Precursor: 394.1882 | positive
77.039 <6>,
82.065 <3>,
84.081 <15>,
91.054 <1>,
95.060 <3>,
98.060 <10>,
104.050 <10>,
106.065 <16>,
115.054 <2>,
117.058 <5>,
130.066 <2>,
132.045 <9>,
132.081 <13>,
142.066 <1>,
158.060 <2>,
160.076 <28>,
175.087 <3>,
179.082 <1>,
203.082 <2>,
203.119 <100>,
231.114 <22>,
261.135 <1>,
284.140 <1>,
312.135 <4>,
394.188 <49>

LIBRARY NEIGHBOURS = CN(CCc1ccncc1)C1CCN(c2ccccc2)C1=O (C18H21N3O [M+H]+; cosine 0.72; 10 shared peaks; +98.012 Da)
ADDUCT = [M+H]+
FORMULA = C21H23N5O3
FRAGMENTS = 231.114 C13H15N2O2+, 203.119 C12H15N2O+, 160.076 C10H10NO+
SMILES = c1c(C(=O)N(CC)C2CCN(c3ccccc3)C2=O)noc1Cn1cc(C)cn1
INSTRUMENT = Bruker timsTOF Pro 2
COLLISION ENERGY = 20/40/60 eV combined
CCS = 183.2
